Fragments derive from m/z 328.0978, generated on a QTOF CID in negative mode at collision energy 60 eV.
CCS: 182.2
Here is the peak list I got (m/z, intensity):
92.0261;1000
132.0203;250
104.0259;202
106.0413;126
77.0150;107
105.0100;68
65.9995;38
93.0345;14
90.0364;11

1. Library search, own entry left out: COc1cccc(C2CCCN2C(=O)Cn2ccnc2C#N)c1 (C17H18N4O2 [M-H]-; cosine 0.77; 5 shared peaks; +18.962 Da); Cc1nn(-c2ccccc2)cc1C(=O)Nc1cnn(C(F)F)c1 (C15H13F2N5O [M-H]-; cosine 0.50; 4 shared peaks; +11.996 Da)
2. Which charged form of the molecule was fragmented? [M-H]-
3. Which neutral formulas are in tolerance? C16H16ClN5O (+2.2 ppm), C16H18F3NOS (-3.2 ppm), C10H18ClF2N5O3 (-4.7 ppm); 61 CHNOPSFCl formulas within 10 ppm
4. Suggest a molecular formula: C16H16ClN5O
5. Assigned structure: N#Cc1nccn1CC(=O)N1CCN(c2cccc(Cl)c2)CC1
6. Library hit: 1-{2-[4-(3-chlorophenyl)piperazin-1-yl]-2-oxoethyl}-1H-imidazole-2-carbonitrile
